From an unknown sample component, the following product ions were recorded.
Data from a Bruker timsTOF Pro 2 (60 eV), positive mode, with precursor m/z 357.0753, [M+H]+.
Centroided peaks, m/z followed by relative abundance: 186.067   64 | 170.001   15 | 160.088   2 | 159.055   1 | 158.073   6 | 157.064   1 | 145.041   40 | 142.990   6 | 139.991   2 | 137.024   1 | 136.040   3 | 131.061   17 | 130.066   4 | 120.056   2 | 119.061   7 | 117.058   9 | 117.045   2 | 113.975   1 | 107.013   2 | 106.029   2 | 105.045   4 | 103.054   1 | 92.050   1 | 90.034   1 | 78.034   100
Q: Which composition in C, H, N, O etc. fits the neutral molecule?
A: C17H13ClN4O3
Q: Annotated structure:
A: Cc1c(C(=O)Nc2cc3c(cc2Cl)OCO3)cnn1-c1ccccn1
